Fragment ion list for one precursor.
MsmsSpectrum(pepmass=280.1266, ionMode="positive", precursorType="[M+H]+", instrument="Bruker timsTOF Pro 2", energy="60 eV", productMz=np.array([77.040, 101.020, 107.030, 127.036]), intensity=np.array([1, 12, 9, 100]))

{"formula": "C14H15F2N3O", "groups": "tertiary amine, benzene ring, aryl fluoride", "smiles": "Cc1nnc(CN(Cc2ccc(F)cc2F)C2CC2)o1", "name": "N-[(2,4-difluorophenyl)methyl]-N-[(5-methyl-1,3,4-oxadiazol-2-yl)methyl]cyclopropanamine"}
